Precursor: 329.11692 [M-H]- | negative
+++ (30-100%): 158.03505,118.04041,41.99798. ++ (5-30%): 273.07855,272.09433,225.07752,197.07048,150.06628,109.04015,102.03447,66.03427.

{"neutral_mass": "330.1241", "formula": "C15H15FN6O2", "fragments": "225.07752 C12H9N4O-; 118.04041 C6H4N3-; 109.04015 C5H5N2O-; 66.03427 C4H4N-; 41.99798 CNO-", "diagnostic_ions": "41.99798 = cyanate", "smiles": "Cc1noc(C2CC(F)CN2C(=O)Cn2nnc3ccccc32)n1", "instrument": "Orbitrap ID-X", "collision_energy": "NCE 30%"}
